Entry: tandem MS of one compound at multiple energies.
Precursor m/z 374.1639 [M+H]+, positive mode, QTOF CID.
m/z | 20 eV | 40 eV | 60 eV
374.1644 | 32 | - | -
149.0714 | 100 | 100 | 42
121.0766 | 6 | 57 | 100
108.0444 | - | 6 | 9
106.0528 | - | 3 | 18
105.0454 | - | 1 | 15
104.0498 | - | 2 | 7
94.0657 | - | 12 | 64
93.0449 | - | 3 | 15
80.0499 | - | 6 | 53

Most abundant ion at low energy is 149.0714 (C8H9N2O+); at high energy it is 121.0766 (C7H9N2+).
- Formula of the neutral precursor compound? C20H24ClN3O2
- Please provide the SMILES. Cn1cc(C(=O)NCC2(c3cccc(Cl)c3)CCOCC2)c(C2CC2)n1
